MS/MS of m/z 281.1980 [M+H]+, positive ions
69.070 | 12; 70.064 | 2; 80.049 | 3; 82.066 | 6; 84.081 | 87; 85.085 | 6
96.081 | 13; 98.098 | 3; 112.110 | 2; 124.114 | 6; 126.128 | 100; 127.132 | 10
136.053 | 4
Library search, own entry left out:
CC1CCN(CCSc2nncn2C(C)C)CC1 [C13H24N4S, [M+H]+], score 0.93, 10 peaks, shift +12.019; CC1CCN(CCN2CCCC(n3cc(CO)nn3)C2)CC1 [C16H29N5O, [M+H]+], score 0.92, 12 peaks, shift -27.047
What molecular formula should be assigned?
C14H24N4O2
Informative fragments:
84.081 = tetrahydropyridinium (piperidine type)
SMILES:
CCOC(=O)c1cnn(CCN2CCC(C)CC2)c1N
Instrument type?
Bruker timsTOF Pro 2
CE:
60 eV
Collision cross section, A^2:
170.5
